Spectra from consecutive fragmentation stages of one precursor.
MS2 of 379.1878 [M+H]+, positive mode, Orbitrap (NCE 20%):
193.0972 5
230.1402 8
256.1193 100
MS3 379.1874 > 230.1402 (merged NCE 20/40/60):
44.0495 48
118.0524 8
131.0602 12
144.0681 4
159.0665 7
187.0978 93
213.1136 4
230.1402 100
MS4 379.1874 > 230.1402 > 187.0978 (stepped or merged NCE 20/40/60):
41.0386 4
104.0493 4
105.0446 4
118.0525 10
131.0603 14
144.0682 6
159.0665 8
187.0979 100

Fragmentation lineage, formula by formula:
C20H23N6O2+ -(C8H7NO2)-> C12H16N5+ -(C2H5N)-> C10H11N4+
formula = C20H22N6O2
smiles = COc1ccccc1NC(=O)NCCn1nc(-c2cnccn2)cc1C1CC1
